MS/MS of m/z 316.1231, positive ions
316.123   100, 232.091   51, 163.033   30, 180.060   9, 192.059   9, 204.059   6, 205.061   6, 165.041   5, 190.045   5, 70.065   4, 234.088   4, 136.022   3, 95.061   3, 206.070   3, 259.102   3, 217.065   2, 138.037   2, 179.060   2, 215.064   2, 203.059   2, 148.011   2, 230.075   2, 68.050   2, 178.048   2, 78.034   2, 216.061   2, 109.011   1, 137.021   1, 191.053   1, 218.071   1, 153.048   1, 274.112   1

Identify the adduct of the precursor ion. [M+H]+
Empirical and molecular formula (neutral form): C15H17N5OS
Any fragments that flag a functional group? 70.065 = pyrrolinium (proline/pyrrolidine immonium)
What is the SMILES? Cc1nc(C2CCCN2c2ncnc3sc(C)c(C)c23)no1
Compound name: 3-(1-{5,6-dimethylthieno[2,3-d]pyrimidin-4-yl}pyrrolidin-2-yl)-5-methyl-1,2,4-oxadiazole
Which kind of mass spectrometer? Bruker timsTOF Pro 2
Energy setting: stepped 20/40/60 eV
Collision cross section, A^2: 169.7
